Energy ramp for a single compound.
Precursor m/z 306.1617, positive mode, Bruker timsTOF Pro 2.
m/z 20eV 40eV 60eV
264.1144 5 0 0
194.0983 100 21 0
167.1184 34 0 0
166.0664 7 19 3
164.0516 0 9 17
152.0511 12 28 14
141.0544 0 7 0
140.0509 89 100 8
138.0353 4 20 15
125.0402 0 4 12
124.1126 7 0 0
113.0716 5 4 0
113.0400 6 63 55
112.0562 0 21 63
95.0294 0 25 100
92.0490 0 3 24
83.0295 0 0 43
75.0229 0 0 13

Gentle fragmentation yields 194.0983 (C11H13FNO+) as the main ion, while stronger fragmentation makes 95.0294 (C6H4F+) the main ion.
{"adduct": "[M+H]+", "fragments": "194.0983 C11H13FNO+; 166.0664 C9H9FNO+; 164.0516 C9H7FNO+; 152.0511 C8H7FNO+; 140.0509 C7H7FNO+; 138.0353 C7H5FNO+; 125.0402 C7H6FO+; 113.0400 C6H6FO+", "formula": "C16H20FN3O2", "smiles": "CCCc1noc(CNc2cc(F)ccc2OCC2CC2)n1"}
